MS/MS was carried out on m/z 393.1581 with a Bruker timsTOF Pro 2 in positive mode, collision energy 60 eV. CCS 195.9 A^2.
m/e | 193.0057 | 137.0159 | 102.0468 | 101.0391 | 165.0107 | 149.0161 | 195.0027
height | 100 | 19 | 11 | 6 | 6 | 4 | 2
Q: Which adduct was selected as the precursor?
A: [M+H]+
Q: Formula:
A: C20H25ClN2O4
Q: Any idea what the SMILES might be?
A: Cc1c(C(=O)N2CCC(O)(CN3CCOCC3)CC2)oc2ccc(Cl)cc12
